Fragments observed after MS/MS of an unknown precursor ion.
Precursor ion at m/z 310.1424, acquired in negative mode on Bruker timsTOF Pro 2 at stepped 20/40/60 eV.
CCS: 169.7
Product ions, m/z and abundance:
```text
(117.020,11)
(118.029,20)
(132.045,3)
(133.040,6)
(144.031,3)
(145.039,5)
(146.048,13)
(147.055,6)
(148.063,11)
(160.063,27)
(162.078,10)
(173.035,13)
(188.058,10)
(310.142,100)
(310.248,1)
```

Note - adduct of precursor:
[M-H]-
Formula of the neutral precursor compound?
C15H17N7O
Annotated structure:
CC(NC(=O)CN(C)c1ncnc2nc[nH]c12)c1ccccn1
